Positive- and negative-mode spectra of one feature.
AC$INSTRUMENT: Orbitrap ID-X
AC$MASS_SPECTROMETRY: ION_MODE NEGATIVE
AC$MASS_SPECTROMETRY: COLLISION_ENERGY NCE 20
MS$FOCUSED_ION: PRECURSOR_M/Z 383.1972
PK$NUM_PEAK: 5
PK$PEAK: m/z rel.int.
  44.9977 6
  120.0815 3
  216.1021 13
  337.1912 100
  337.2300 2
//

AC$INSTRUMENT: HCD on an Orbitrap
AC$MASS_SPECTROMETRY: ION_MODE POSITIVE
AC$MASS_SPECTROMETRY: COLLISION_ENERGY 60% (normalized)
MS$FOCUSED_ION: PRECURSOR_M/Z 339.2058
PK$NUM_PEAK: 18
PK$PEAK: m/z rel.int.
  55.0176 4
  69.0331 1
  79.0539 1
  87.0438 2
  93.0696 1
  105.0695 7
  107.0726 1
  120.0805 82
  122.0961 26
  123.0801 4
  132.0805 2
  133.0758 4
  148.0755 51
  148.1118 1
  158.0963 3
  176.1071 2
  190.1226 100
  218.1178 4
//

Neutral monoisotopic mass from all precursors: 338.1990 from 383.1972 as [M+HCOO]-, 338.1985 from 339.2058 as [M+H]+.
1. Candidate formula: C21H26N2O2
2. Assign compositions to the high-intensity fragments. from the [M+HCOO]- precursor, 337.1912 C21H25N2O2-, 216.1021 C13H14NO2-, 120.0815 C8H10N-
3. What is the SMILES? Cc1ccc(NC(=O)CCCC(=O)Nc2ccc(C)c(C)c2)cc1C
